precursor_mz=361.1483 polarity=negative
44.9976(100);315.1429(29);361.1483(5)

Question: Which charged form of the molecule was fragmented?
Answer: [M+HCOO]-
Question: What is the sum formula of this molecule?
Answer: C14H19F3N4O
Question: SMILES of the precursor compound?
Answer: CC(C)(C)NC(=O)C1CCN(c2cc(C(F)(F)F)ncn2)C1
Question: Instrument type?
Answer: Orbitrap ID-X
Question: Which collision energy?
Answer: 15% (normalized)
